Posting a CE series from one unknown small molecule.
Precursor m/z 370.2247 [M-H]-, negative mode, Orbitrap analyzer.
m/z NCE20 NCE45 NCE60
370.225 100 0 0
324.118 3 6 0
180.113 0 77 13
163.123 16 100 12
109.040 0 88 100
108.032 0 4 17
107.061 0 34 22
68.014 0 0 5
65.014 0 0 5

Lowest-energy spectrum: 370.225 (C20H28N5O2-) on top. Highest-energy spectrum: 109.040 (C5H5N2O-) on top.
1. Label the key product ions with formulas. 180.113 C9H14N3O-, 163.123 C10H15N2-, 109.040 C5H5N2O-, 107.061 C6H7N2-
2. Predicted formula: C20H29N5O2
3. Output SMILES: CCC(C)n1ncc(C(=O)Nc2ccnc(OCCN(C)C)c2)c1C1CC1
